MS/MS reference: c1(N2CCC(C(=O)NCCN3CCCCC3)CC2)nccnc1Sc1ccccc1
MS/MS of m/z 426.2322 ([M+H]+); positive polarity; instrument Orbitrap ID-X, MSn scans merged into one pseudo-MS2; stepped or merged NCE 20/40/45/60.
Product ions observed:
m/z: 67.054 94.065 112.076 112.112 138.091 280.090 341.143 426.232
relative abundance: 24 100 71 29 95 25 21 76
label: [C5H7+] [C6H8N+] [C6H10NO+] [C7H14N+] [C8H12NO+] [C16H14N3S+] [C18H21N4OS+] [C23H32N5OS+]
